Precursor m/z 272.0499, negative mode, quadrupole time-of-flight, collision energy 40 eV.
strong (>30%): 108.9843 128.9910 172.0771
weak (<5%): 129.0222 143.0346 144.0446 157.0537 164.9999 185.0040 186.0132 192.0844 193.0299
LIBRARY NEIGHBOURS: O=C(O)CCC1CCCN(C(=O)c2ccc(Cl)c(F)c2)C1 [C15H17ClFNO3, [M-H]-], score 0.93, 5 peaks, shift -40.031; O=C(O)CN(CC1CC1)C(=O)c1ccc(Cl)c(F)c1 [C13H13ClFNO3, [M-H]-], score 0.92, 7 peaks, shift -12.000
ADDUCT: [M-H]-
FORMULA: C12H13ClFNO3
PRECURSOR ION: C12H12ClFNO3-
SMILES: CCC(C(=O)O)N(C)C(=O)c1ccc(Cl)c(F)c1
